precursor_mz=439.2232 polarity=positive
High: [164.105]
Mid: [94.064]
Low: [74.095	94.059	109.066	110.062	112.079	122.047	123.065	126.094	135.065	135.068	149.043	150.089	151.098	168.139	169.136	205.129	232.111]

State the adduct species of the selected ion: [M+Na]+
What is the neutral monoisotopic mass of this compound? 416.2336
What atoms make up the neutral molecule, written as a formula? C21H29FN6O2
Looking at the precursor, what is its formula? C21H29FN6NaO2+
Translate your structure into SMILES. C1CN(C(=O)C(Cc2ccc(F)cc2)n2nnnc2C)CCC1C(=O)N(C)C(C)C
Which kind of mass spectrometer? Bruker timsTOF Pro 2
Energy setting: 60 eV
Collision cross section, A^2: 203.6
